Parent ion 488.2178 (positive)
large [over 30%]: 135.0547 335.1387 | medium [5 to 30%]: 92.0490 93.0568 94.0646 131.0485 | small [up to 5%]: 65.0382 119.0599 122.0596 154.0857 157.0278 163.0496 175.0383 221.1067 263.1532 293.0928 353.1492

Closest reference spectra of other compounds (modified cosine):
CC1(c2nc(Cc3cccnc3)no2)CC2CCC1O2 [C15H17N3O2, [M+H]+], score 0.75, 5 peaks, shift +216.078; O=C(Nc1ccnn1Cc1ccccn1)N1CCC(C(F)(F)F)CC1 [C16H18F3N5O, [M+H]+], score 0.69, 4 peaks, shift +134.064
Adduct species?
[M+H]+
Possible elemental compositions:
C28H29N3O5 (-0.4 ppm), C23H30ClN7O3 (+1.4 ppm), C14H34F4N7O3PS (-2.5 ppm), C15H34ClN9O5S (+2.7 ppm), C15H34ClF4N7O2S (-2.9 ppm); 109 CHNOPSFCl formulas within 5 ppm
Which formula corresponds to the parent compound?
C28H29N3O5
Parent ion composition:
C28H30N3O5+
Predicted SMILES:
COC(=O)c1[nH]c(C)c(C(O)=C2C(=O)C(=O)N(Cc3cccnc3)C2c2ccc(C(C)C)cc2)c1C
MS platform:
Orbitrap ID-X
Collision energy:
NCE 20/30/60 merged
